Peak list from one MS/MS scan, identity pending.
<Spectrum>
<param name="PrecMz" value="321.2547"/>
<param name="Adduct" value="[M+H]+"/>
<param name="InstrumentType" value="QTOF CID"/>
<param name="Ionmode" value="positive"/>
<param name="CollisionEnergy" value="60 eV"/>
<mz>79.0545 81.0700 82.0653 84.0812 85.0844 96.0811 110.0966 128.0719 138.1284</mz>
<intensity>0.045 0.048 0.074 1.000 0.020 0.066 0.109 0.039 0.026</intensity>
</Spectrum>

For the [M+H]+ case the neutral comes to 321.2547 - 1.0073 = 320.2474 Da.
Candidates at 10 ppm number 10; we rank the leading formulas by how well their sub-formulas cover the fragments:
C19H32N2O2 +3.3 ppm, 99%
C12H32N8S +1.1 ppm, 93%
C14H30F2N6 -8.0 ppm, 93%
C12H29FN8O +8.1 ppm, 93%
Checked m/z 128.0719 again - fits C6H10NO2+ under C19H32N2O2, nothing fits under C12H32N8S.
Assigned: C19H32N2O2; ppm error +3.3; rings + double bonds 5.
Main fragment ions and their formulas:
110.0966 C7H12N+, loss of C12H21NO2
96.0811 C6H10N+, loss of C13H23NO2
84.0812 C5H10N+, loss of C14H23NO2; tetrahydropyridinium (piperidine type)
82.0653 C5H8N+, loss of C14H25NO2
81.0700 C6H9+, loss of C13H24N2O2
These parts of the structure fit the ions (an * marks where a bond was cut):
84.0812 *C1CCCN(*)C1
82.0653 *C1CCCN(*)C1
81.0700 *C1CCCCC1
The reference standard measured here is 3-cyclobutoxy-N-[(1R,2S)-2-cyclohexylcyclopropyl]piperidine-1-carboxamide, C19H32N2O2, C1CCCCC1C1CC1NC(=O)N1CCCC(OC2CCC2)C1.
